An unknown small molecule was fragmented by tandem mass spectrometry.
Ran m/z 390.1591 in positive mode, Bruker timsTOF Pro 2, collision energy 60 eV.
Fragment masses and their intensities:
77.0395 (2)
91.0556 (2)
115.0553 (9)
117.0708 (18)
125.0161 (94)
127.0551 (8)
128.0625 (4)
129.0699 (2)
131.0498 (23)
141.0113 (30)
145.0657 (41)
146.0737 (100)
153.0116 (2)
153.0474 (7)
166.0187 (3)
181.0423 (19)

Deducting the [M+H]+ adduct from the precursor gives 390.1591 - 1.0073 = 389.1518 Da.
Taking C20H24ClN3O3 from the 104 candidates at 10 ppm (+3.1 ppm error, RDBE 10).
Formulas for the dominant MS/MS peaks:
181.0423 C10H10ClO+, loss of C10H15N3O2
153.0474 C9H10Cl+, loss of C11H15N3O3
145.0657 C10H9O+, loss of C10H16ClN3O2
141.0113 C7H6ClO+, loss of C13H19N3O2
131.0498 C9H7O+, loss of C11H18ClN3O2
127.0551 C10H7+, loss of C10H18ClN3O3
125.0161 C7H6Cl+, loss of C13H19N3O3; chlorobenzyl
117.0708 C9H9+, loss of C11H16ClN3O3
115.0553 C9H7+, loss of C11H18ClN3O3
Answer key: N-(8-chloro-2,3,4,5-tetrahydro-1-benzoxepin-5-yl)-3-(3-cyclopentyl-1,2,4-oxadiazol-5-yl)propanamide (C20H24ClN3O3); SMILES O=C(CCc1nc(C2CCCC2)no1)NC1CCCOc2cc(Cl)ccc21
